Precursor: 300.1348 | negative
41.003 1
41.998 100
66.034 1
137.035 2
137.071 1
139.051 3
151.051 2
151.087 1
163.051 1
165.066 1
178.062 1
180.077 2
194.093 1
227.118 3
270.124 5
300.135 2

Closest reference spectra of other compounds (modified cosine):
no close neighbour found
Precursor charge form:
[M-H]-
Neutral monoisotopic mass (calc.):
301.1426
Composition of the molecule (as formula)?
C16H19N3O3
Enter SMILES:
c1ccccc1C(O)CN1CCC(c2cc(=O)[nH]c(=O)[nH]2)C1
MS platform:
Orbitrap ID-X
CE:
45% (normalized)
